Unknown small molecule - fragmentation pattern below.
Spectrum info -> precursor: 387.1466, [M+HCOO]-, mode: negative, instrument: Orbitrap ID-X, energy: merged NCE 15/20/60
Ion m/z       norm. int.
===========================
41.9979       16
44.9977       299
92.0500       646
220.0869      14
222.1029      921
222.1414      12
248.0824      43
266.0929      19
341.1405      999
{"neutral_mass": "342.1481", "precursor_ion": "C22H19N4O3-", "fragments": "341.1405 C21H17N4O-; 248.0824 C15H10N3O-; 222.1029 C14H12N3-; 92.0500 C6H6N-", "neutral_losses": "CH2O2 (formic acid from the adduct) to 341.1405", "formula": "C21H18N4O", "rdbe": "15", "groups": "urea; benzene ring; pyridine; imidazole", "smiles": "Cc1ccn2cc(-c3cccc(NC(=O)Nc4ccccc4)c3)nc2c1", "name": "N-[3-(7-methylimidazo[1,2-a]pyridin-2-yl)phenyl]-N'-phenylurea"}
